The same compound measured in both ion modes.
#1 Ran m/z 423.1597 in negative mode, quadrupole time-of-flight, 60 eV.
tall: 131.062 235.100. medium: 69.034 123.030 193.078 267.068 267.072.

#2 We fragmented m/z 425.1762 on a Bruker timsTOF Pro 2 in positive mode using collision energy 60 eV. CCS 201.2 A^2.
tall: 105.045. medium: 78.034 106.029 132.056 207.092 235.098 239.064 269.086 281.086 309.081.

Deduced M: 424.1670 from 423.1597 as [M-H]-; 424.1689 from 425.1762 as [M+H]+.
Proposed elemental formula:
C21H24N6O2S
Major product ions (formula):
from the [M-H]- precursor, 267.072 C14H11N4S-, 235.100 C14H11N4-, 69.034 C4H5O-
What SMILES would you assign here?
Cc1ccccc1-n1c(SCC(=O)NC(C)C(=O)N(C)C)nnc1-c1ccncc1
